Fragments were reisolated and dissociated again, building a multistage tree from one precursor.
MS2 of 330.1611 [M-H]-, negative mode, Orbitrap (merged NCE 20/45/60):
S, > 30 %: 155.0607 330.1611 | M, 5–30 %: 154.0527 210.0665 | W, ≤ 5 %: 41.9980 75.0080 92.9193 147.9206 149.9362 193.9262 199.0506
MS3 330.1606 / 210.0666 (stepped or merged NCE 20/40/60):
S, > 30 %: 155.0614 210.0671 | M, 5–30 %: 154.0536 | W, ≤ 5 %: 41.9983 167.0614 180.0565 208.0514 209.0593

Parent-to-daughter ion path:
C21H20N3O-, minus C9H12 gives C12H8N3O-
- Composition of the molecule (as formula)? C21H21N3O
- Give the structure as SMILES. CCCc1ccc(C(=O)NCc2cccnc2-c2ccncc2)cc1
- What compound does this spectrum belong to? N-([2,4'-bipyridin]-3-ylmethyl)-4-propylbenzamide
